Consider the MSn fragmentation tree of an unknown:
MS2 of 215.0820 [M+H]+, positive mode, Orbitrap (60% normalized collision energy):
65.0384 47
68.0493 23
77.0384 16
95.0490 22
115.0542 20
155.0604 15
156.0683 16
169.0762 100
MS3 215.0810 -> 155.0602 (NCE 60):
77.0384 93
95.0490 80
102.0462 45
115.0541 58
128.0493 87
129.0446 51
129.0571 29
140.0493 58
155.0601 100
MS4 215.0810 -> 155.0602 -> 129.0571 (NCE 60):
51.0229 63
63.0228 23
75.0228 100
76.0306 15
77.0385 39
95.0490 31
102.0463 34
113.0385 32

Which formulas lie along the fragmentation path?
C12H11N2O2+ -(C2H4O2)-> C10H7N2+ -(CN)-> C9H7N+
Formula: C12H10N2O2
Smiles: Cc1ccc(-c2ccc(C(=O)O)cc2)nn1
Name: 4-(6-METHYLPYRIDAZIN-3-YL)BENZOIC ACID
